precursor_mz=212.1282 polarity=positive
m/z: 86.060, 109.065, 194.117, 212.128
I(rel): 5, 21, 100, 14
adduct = [M+H]+
neutral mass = 211.1208
formula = C11H17NO3
groups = carboxylic acid, lactam
smiles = O=C(O)C1CCCCC1N1CCCC1=O
instrument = Orbitrap ID-X
collision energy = NCE 15
